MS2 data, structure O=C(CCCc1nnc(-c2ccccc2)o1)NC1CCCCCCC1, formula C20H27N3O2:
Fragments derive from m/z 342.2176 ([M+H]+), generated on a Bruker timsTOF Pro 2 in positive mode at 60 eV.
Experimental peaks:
strong (>30%): 77.039 [C6H5+] 104.050 105.034 119.061 [C7H7N2+] 187.087 [C11H11N2O+]
medium (5-30%): 69.070 [C5H9+] 92.050 [C6H6N+] 130.066 145.040 [C8H5N2O+] 159.091 [C10H11N2+] 161.071 [C9H9N2O+] 186.103 [C11H12N3+] 215.083 [C12H11N2O2+]
weak (<5%): 118.065 142.066 145.077 [C9H9N2+]
CCS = 195.0
